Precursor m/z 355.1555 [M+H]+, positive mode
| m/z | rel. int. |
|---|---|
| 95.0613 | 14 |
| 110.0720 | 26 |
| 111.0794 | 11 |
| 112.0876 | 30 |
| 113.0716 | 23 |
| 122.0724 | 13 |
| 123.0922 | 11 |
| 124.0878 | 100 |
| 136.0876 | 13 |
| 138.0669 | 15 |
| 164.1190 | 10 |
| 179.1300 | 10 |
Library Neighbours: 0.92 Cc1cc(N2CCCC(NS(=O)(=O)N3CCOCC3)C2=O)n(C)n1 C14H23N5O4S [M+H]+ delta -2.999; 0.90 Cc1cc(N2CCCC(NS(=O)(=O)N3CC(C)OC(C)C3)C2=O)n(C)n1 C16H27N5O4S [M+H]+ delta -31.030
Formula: C14H22N6O3S
Fragments: 138.0669 C6H8N3O+; 124.0878 C6H10N3+; 113.0716 C5H9N2O+; 112.0876 C5H10N3+; 110.0720 C5H8N3+
Smiles: C(C#N)CN(C)S(=O)(=O)NC1CCCN(c2cc(C)nn2C)C1=O
Instrument: Bruker timsTOF Pro 2
Collision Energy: 60 eV
Ccs: 178.6
